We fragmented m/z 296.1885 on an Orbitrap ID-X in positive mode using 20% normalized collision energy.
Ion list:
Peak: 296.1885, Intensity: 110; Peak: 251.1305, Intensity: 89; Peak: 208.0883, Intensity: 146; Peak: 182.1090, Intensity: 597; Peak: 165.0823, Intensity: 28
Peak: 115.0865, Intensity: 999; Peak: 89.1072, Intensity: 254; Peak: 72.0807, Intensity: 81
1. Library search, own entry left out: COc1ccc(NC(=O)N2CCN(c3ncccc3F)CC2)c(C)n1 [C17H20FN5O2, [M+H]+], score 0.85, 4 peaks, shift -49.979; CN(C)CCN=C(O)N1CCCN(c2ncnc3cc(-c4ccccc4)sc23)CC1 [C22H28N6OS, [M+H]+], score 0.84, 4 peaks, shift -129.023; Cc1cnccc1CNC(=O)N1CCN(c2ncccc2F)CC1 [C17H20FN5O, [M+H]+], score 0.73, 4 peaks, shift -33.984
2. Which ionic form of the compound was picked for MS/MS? [M+H]+
3. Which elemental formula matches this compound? C14H22FN5O
4. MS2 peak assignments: 182.1090 C9H13FN3+, 115.0865 C5H11N2O+, 89.1072 C4H13N2+
5. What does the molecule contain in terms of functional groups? tertiary amine, urea, pyridine, pyrrolidine, aryl fluoride
6. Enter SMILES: CN(C)CCNC(=O)NC1CCN(c2ncccc2F)C1
